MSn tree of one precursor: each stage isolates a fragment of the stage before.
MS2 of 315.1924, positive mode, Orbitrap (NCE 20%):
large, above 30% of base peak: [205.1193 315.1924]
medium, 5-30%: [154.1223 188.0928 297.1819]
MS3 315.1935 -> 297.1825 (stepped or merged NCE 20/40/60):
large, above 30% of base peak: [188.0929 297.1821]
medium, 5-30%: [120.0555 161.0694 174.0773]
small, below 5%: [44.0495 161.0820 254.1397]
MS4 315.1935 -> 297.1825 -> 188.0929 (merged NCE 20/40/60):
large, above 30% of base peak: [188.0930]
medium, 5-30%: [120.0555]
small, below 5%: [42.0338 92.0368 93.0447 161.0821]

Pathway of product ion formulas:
C16H23N6O+ -(H2O)-> C16H21N6+ -(C7H11N)-> C9H10N5+
Q: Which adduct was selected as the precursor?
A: [M+H]+
Q: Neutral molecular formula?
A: C16H22N6O
Q: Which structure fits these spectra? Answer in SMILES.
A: O=C(NCCNc1ccc(-n2cccn2)nn1)C1CCCCC1
